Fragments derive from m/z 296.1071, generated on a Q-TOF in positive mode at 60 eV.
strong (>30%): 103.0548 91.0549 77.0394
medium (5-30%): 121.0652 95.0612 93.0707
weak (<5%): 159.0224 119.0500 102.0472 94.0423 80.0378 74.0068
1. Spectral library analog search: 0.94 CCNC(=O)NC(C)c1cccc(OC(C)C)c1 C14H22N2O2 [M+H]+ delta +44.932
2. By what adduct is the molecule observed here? [M+H]+
3. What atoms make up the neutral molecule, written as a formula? C13H17N3O3S
4. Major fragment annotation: 121.0652 C8H9O+, 103.0548 C8H7+, 102.0472 C8H6+, 95.0612 C5H7N2+, 93.0707 C7H9+, 91.0549 C7H7+, 77.0394 C6H5+
5. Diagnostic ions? 91.0549 = benzyl/tropylium, 77.0394 = phenyl
6. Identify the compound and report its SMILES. Cc1nc(S(=O)(=O)NC(C)c2cccc(O)c2)cn1C
